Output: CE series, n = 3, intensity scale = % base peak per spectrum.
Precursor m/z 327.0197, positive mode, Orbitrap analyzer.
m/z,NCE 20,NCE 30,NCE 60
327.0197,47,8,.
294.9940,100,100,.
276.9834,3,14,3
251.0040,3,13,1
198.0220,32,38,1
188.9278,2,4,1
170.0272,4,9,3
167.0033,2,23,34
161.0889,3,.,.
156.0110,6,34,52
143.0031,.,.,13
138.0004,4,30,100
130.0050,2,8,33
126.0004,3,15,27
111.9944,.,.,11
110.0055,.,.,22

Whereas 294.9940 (C12H8ClN2O3S+) is the most intense fragment under gentle conditions, 138.0004 (C6H4NOS+) prevails under harsh ones.
{"adduct": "[M+H]+", "formula": "C13H11ClN2O4S", "smiles": "COC(=O)c1sccc1NC(=O)COc1cncc(Cl)c1"}
